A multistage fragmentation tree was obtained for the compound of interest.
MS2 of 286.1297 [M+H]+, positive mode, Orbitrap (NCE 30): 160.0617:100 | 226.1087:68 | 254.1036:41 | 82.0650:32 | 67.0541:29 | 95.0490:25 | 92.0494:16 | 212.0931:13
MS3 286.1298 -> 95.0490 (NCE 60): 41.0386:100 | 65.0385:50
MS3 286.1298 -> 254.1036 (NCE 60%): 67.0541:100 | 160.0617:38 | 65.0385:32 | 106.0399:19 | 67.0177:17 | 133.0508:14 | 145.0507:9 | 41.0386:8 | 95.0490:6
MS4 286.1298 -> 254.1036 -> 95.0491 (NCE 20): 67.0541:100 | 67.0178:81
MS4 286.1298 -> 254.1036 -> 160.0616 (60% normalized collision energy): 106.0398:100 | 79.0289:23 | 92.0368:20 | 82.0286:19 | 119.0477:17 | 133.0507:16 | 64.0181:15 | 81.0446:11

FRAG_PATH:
C14H16N5O2+ -(CH4O)-> C13H12N5O+ -(C6H6O)-> C7H6N5+
formula	C14H15N5O2
smiles	n1cnc2c(-c3noc(CC4(COC)CC4)n3)cccn12
